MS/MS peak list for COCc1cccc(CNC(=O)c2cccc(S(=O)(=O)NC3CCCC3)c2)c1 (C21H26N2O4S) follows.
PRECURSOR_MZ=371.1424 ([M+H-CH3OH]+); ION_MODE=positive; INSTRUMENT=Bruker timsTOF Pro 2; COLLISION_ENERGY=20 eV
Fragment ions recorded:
-----
105.0701, 32.4 C8H9+
171.1178, 5.2
250.0529, 7.8 C12H12NO3S+
274.0539, 4.0 C14H12NO3S+
303.0802, 100.0 C15H15N2O3S+
305.0791, 8.9
371.1415, 42.6 C20H23N2O3S+
-----
